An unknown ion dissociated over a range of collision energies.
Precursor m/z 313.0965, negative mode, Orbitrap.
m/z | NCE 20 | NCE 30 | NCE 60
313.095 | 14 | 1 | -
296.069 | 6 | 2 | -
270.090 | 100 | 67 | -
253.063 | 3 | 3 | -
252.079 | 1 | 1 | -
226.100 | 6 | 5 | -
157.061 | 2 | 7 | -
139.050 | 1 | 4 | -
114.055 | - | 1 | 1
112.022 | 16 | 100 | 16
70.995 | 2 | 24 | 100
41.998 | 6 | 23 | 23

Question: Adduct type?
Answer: [M-H]-
Question: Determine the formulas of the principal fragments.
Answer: 270.090 C11H16N3O3S-; 112.022 C5H6NS-; 41.998 CNO-
Question: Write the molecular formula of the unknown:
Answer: C12H18N4O4S
Question: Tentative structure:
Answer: Cc1nc(C)c(C(=O)NC(CCCNC(N)=O)C(=O)O)s1
